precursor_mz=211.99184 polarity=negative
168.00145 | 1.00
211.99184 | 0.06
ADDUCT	[M-H]-
FORMULA	C9H5ClFNO2
NAME	3-chloro-5-fluoro-1H-indole-2-carboxylic acid
SMILES	O=C(O)c1[nH]c2ccc(F)cc2c1Cl
INSTRUMENT	Orbitrap ID-X
COLLISION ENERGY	stepped or merged NCE 15/20/60
